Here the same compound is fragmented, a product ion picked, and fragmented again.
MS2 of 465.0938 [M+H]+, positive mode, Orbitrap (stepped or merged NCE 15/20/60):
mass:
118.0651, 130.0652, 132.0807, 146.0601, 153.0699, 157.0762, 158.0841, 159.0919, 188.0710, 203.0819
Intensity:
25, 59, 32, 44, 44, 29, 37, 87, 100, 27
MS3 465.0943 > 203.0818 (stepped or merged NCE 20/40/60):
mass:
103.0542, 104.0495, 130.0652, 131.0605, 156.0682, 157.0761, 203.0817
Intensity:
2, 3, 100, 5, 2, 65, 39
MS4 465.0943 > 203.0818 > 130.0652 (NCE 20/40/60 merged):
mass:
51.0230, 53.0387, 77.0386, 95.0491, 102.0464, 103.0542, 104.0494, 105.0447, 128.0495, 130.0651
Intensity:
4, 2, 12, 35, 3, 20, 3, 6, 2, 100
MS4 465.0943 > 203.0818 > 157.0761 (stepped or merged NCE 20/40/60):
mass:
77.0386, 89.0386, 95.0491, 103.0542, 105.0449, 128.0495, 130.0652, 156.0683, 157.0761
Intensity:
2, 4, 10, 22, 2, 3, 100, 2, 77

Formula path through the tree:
C24H21N2O4S2+ -(C13H10O2S2)-> C11H11N2O2+ -(C2H3NO2)-> C9H8N+
C24H21N2O4S2+ -(C13H10O2S2)-> C11H11N2O2+ -(CH2O2)-> C10H9N2+
1. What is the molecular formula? C24H20N2O4S2
2. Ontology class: Organic acids and derivatives > Carboxylic acids and derivatives > Amino acids, peptides, and analogues
3. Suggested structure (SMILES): Cc1ccc(C#Cc2ccc(S(=O)(=O)NC(Cc3c[nH]c4ccccc34)C(=O)O)s2)cc1
